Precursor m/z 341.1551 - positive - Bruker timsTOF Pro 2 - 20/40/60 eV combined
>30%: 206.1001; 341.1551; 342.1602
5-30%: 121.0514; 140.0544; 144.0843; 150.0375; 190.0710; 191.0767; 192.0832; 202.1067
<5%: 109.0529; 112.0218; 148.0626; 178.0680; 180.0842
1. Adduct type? [M+H]+
2. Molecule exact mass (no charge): 340.1470
3. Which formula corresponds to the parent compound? C17H20N6S
4. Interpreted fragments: 206.1001 C12H16NS+; 192.0832 C11H14NS+; 191.0767 C11H13NS+; 150.0375 C8H8NS+; 121.0514 C5H5N4+
5. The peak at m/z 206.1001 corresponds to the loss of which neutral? C5H5N5
6. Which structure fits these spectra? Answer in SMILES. c1cn2cnnc2c(N2CCCC(c3nc4c(s3)CCCC4)C2)n1
7. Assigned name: 2-(1-{[1,2,4]triazolo[4,3-a]pyrazin-8-yl}piperidin-3-yl)-4,5,6,7-tetrahydro-1,3-benzothiazole
